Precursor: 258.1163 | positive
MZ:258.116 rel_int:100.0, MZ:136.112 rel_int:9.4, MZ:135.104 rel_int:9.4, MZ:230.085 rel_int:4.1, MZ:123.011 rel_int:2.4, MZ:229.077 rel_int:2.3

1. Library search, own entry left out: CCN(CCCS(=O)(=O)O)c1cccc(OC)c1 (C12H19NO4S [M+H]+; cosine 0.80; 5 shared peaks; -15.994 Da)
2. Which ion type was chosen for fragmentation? [M+H]+
3. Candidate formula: C12H19NO3S
4. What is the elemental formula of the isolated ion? C12H20NO3S+
5. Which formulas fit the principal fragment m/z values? 230.085 C10H16NO3S+, 136.112 C9H14N+, 135.104 C9H13N+
6. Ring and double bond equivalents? 4
7. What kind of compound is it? Benzene and substituted derivatives / Toluenes
8. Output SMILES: CCN(CCCS(=O)(=O)O)c1cccc(C)c1
9. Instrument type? Orbitrap ID-X
10. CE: NCE 20
